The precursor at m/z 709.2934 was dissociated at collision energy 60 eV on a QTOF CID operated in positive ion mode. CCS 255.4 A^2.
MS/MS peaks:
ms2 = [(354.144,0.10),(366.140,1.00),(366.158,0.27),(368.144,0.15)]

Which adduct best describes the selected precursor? [2M+Na]+. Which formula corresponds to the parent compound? C16H20F3N3O2. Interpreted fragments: 366.140 C16H20F3N3NaO2+. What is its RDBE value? 7.
